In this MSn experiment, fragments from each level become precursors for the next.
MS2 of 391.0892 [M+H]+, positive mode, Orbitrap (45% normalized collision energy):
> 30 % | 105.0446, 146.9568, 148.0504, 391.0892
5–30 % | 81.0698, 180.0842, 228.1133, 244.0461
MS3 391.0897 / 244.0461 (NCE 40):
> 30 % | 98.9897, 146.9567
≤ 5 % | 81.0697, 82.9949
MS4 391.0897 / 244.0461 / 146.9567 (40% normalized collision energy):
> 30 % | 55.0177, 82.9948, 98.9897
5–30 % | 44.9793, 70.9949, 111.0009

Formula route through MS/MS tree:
C17H19N4O3S2+, minus C7H5N3O gives C10H14NO2S2+, minus C6H11N gives C4H3O2S2+
Formula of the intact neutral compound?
C17H18N4O3S2
Which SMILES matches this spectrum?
O=S(=O)(NC1(c2nc(-c3cccnc3)no2)CCCCC1)c1cccs1
